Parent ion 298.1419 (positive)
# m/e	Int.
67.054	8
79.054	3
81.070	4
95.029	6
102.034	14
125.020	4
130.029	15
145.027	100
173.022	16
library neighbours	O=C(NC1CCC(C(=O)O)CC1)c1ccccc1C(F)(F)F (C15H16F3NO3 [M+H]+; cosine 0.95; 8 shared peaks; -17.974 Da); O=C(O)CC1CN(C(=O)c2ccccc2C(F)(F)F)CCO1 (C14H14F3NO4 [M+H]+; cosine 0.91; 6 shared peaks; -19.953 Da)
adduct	[M+H-H2O]+
neutral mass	315.1446
formula	C16H20F3NO2
fragments	173.022 C8H4F3O+; 145.027 C7H4F3+; 130.029 C8H4NO+
rdbe	6
smiles	OC1(CNC(=O)c2ccccc2C(F)(F)F)CCCCCC1
instrument	Bruker timsTOF Pro 2
collision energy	60 eV
ccs	161.0
